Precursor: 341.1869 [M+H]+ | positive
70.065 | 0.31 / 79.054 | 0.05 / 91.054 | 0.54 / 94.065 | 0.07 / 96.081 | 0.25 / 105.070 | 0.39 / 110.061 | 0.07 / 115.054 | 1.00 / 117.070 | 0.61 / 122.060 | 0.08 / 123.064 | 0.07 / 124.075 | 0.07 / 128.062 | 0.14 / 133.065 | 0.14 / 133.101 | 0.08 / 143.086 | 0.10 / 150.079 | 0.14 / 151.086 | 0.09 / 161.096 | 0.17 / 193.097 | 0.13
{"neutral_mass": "340.1787", "formula": "C20H24N2O3", "fragments": "117.070 C9H9+; 115.054 C9H7+; 105.070 C8H9+; 91.054 C7H7+; 70.065 C4H8N+", "smiles": "Cc1cc(C2CCCN2C(=O)C(C)Oc2ccc3c(c2)CCC3)no1", "instrument": "Bruker timsTOF Pro 2", "collision_energy": "60 eV", "ccs": "186.4"}
